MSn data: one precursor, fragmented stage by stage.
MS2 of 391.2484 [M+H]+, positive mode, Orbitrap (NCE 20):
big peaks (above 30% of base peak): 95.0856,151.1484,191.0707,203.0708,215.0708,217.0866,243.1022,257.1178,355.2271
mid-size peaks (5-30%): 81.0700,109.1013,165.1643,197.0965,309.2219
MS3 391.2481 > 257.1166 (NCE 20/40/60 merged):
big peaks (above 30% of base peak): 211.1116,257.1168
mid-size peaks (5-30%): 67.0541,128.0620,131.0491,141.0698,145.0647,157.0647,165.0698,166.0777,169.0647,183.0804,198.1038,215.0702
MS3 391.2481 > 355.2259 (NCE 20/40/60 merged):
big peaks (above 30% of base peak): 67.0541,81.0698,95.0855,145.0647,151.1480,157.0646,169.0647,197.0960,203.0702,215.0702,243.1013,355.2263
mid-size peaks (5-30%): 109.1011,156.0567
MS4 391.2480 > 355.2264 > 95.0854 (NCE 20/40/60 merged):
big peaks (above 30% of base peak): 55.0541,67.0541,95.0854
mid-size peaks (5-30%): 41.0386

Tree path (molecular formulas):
C23H35O5+ -(C7H18O2)-> C16H17O3+
C23H35O5+ -(H4O2)-> C23H31O3+ -(C16H20O3)-> C7H11+
FORMULA	C23H34O5
CLASS	Phenoxyacetic acid derivatives
SMILES	CCCCCC(O)CCC1C(O)CC2Cc3c(cccc3OCC(=O)O)CC21
NAME	Treprostinil
